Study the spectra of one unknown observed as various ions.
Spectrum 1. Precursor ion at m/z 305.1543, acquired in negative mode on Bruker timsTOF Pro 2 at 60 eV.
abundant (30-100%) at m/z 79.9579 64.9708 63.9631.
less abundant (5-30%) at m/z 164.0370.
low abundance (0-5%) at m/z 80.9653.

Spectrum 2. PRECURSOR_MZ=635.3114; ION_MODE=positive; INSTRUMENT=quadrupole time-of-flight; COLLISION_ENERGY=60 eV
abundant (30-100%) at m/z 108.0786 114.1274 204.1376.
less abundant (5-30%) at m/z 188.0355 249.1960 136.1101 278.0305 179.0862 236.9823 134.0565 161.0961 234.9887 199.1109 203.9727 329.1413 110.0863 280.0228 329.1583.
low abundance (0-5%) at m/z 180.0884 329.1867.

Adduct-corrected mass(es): 306.1616 from 305.1543 as [M-H]-, 306.1611 from 635.3114 as [2M+Na]+.
Which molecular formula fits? C13H26N2O4S
Annotate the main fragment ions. from the [M-H]- precursor, 164.0370 C5H10NO3S-; 79.9579 O3S-; 64.9708 HO2S-; 63.9631 O2S-
Candidate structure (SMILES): CCC(C)C(NS(=O)(=O)N(C)C1CCCCC1)C(=O)O
